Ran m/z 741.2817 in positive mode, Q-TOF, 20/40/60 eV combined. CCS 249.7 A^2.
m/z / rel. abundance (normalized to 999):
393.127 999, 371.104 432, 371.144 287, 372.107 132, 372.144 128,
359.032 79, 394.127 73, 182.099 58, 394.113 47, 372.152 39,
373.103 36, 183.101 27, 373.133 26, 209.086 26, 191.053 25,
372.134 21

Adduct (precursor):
[2M+H]+
What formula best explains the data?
C17H23FN2O4S
Please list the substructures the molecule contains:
sulfone, urea, benzene ring, pyrrolidine, aryl fluoride
Proposed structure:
O(c1cccc(F)c1)C1CCN(C(=O)NCC2(CS(C)(=O)=O)CC2)C1
